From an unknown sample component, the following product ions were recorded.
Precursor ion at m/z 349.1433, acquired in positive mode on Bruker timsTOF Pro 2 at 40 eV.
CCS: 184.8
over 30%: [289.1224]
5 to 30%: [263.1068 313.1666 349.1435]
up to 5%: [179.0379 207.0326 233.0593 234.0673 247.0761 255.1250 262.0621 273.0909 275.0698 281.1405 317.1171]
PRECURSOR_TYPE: [M+H]+. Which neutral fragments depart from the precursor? CH4O (methanol) to 317.1171; ClH (hydrogen chloride) to 313.1666. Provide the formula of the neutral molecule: C17H21ClN4O2. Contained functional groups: amide; methoxy; benzene ring; aryl chloride. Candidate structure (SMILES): COC(C)C(=O)Nc1cc(-c2nnc3n2CCCCC3)ccc1Cl.
